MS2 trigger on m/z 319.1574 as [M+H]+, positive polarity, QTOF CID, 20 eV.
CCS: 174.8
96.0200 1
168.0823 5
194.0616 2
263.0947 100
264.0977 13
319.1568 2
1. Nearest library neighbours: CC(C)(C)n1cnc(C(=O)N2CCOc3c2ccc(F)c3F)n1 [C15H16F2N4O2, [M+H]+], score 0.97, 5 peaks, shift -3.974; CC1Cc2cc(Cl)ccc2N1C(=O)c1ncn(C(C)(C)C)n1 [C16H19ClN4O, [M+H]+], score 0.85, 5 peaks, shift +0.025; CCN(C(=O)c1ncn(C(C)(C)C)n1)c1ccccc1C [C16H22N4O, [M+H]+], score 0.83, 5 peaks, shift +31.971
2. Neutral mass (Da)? 318.1492
3. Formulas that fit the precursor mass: C14H24FN2O3P (-2.3 ppm), C16H19FN4O2 (+2.9 ppm), C8H23FN6O4S (+4.9 ppm), C19H18N4O (+6.5 ppm), C14H27N2O2PS (-9.3 ppm); 38 CHNOPSFCl formulas within 10 ppm
4. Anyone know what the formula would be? C16H19FN4O2
5. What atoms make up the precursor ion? C16H20FN4O2+
6. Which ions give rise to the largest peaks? 263.0947 C12H12FN4O2+, 168.0823 C9H11FNO+
7. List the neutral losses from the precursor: C4H8 (butene) to 263.0947
8. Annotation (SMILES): CC(C)(C)n1cnc(C(=O)N2CC(C)Oc3c(F)cccc32)n1
